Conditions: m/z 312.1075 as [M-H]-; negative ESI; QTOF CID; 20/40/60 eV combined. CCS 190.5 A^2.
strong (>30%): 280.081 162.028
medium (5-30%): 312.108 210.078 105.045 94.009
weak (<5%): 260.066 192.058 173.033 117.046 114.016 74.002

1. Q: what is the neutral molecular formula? C13H14F3N5O
2. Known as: 3-[(2S,4R)-2-(1H-imidazol-2-yl)-4-methoxypyrrolidin-1-yl]-6-(trifluoromethyl)pyridazine
3. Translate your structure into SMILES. COC1CC(c2ncc[nH]2)N(c2ccc(C(F)(F)F)nn2)C1
